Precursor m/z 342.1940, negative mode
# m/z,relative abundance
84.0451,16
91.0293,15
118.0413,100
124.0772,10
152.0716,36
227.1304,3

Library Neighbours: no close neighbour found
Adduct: [M-H]-
Formula: C18H25N5O2
Fragments: 152.0716 C8H10NO2-, 118.0413 C6H4N3-, 84.0451 C4H6NO-
Smiles: CC(C)C(NC(=O)CCCNC(=O)C1CC1)c1nnc2ccccn12
Instrument: Bruker timsTOF Pro 2
Collision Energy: 40 eV
Ccs: 183.0
